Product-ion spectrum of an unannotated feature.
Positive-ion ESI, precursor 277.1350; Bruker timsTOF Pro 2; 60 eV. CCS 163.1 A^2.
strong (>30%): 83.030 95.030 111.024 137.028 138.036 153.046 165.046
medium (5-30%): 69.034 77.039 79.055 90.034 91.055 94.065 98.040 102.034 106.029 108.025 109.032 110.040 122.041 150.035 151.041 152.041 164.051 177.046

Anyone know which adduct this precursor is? [M+H]+. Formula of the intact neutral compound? C15H17FN2O2. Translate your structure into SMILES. CC1(C)CN(c2nc3c(F)cccc3o2)C2COCC21.
